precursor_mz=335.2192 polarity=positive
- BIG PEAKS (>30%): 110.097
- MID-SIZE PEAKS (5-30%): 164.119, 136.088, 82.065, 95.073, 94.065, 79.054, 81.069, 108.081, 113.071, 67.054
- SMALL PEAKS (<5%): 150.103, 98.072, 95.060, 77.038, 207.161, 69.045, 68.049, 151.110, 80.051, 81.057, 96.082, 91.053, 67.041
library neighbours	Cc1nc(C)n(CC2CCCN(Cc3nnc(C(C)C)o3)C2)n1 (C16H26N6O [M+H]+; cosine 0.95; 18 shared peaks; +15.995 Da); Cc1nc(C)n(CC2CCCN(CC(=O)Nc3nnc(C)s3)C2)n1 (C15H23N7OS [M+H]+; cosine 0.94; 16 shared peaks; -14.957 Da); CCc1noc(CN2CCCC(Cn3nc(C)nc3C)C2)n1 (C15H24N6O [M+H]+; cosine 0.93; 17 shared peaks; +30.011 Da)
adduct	[M+H]+
formula	C16H26N6O2
fragments	164.119 C9H14N3+; 136.088 C7H10N3+; 110.097 C7H12N+; 95.073 C6H9N+; 82.065 C5H8N+
smiles	COCCc1noc(CN2CCCC(Cn3nc(C)nc3C)C2)n1
name	3-[(3,5-dimethyl-1H-1,2,4-triazol-1-yl)methyl]-1-{[3-(2-methoxyethyl)-1,2,4-oxadiazol-5-yl]methyl}piperidine
instrument	Bruker timsTOF Pro 2
collision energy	60 eV
ccs	167.6
